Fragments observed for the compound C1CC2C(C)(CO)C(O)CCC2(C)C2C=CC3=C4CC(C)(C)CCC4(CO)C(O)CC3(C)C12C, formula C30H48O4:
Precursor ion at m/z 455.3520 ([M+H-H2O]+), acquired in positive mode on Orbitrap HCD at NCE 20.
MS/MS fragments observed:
>30%: [455.3525 [C30H47O3+] / 318.0676]
5-30%: [437.3439 [C30H45O2+] / 193.1584 [C13H21O+]]
